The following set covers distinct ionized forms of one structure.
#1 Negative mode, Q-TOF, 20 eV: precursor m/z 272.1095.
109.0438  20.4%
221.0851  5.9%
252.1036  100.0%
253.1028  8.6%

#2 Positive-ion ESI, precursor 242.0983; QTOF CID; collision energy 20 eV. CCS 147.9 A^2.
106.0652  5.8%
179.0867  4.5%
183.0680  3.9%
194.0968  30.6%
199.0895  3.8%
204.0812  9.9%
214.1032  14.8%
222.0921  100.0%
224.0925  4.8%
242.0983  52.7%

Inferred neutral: 273.1168 from 272.1095 as [M-H]-; 273.1172 from 242.0983 as [M+H-CH3OH]+
1. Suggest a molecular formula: C16H16FNO2
2. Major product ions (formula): from the [M+H-CH3OH]+ precursor, 222.0921 C15H12NO+, 214.1032 C14H13FN+, 204.0812 C15H10N+, 194.0968 C14H12N+, 106.0652 C7H8N+
3. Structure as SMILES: COCc1cccc(NC(=O)Cc2ccccc2F)c1
